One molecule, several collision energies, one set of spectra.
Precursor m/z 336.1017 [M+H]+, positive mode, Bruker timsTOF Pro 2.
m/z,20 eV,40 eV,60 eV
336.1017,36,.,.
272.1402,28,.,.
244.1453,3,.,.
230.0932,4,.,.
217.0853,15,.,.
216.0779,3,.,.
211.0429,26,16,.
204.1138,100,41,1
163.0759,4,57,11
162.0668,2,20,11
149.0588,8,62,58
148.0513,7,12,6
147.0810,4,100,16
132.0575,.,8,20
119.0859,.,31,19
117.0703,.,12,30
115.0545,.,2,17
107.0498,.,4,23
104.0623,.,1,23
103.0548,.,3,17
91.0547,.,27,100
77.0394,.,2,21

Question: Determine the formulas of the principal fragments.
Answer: 211.0429 C10H11O3S+; 147.0810 C10H11O+; 119.0859 C9H11+; 117.0703 C9H9+; 115.0545 C9H7+; 107.0498 C7H7O+; 104.0623 C8H8+; 103.0548 C8H7+
Question: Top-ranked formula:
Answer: C15H17N3O4S
Question: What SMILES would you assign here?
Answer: c1cc2c(cc1S(=O)(=O)Nc1noc(C3CC3)n1)CC(C)(C)O2
